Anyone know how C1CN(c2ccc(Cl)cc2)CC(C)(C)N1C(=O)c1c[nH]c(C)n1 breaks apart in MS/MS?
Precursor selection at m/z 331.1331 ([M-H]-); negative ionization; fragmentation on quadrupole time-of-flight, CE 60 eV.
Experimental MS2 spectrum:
<peaks>
{80.039, 6} <C4H4N2->
{81.045, 100} <C4H5N2->
{122.047, 5}
{150.068, 3} <C7H8N3O->
{159.080, 6}
</peaks>
Collision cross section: 206.5
